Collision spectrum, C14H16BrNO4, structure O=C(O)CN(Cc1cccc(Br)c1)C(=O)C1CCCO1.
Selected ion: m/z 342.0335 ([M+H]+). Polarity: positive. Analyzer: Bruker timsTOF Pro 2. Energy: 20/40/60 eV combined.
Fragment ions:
71.0497 9 "C4H7O+" | 89.0389 7 "C7H5+" | 90.0466 12 "C7H6+" | 168.9650 100 "C7H6Br+" | 243.9970 20 "C9H11BrNO2+" | 342.0341 3 "C14H17BrNO4+"
